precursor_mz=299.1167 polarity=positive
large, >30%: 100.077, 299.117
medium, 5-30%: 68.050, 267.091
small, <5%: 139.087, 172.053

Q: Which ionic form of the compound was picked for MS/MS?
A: [M+H]+
Q: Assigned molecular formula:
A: C14H19ClN2O3
Q: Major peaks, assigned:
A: 267.091 C13H16ClN2O2+; 172.053 C8H11ClNO+; 100.077 C5H10NO+; 68.050 C4H6N+
Q: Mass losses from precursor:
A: CH4O (methanol) to 267.091
Q: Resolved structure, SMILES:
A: COC1CNC(C(=O)NCCOc2ccc(Cl)cc2)C1
Q: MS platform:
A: Bruker timsTOF Pro 2
Q: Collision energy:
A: 20/40/60 eV combined
Q: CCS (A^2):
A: 166.4
